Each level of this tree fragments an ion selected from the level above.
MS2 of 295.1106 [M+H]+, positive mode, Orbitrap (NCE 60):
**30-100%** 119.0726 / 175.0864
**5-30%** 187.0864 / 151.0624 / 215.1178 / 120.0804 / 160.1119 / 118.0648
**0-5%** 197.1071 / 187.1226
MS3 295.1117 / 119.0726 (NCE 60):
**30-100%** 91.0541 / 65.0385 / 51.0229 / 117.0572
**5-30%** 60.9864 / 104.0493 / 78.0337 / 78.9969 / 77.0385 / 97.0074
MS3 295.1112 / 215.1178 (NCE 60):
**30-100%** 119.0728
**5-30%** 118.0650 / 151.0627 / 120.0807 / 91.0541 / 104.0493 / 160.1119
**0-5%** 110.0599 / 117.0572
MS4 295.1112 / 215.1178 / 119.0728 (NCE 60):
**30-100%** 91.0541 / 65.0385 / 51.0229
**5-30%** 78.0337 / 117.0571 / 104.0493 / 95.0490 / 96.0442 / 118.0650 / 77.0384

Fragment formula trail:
C14H19N2O3S+, minus C6H10NO3S gives C8H9N+
C14H19N2O3S+, minus CH4O2S gives C13H15N2O+, minus C5H6NO gives C8H9N+
FORMULA	C14H18N2O3S
SMILES	CS(=O)(=O)C1CCN(C(=O)c2ccnc(C3CC3)c2)C1
